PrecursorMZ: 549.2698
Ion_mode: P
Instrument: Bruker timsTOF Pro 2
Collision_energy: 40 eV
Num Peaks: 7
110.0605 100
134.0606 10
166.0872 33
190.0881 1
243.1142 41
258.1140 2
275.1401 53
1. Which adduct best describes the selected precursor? [2M+H]+
2. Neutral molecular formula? C15H18N2O3
3. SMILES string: COC(=O)c1ccc(NCc2c(C)noc2C)c(C)c1
